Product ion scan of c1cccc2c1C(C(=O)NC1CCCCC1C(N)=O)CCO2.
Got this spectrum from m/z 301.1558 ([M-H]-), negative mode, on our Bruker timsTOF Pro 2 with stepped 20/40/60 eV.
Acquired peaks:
strong (>30%): 301.1553 [C17H21N2O3-] 167.0821 [C8H11N2O2-]
medium (5-30%): 133.0649 [C9H9O-] 141.1039 [C7H13N2O-]
weak (<5%): 131.0506 [C9H7O-] 128.0718 [C6H10NO2-]
